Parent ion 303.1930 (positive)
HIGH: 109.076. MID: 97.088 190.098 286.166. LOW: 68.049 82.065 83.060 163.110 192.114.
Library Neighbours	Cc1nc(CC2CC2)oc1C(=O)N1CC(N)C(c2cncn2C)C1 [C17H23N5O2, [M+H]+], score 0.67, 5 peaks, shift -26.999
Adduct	[M+H]+
Formula	C15H22N6O
Neutral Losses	H3N (ammonia) to 286.166
Groups	amide, tertiary amine, piperidine, pyrazole
Smiles	Cn1cc(CCN2CCCC(c3cc(C(N)=O)[nH]n3)C2)cn1
Instrument	Bruker timsTOF Pro 2
Collision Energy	40 eV
Ccs	176.6
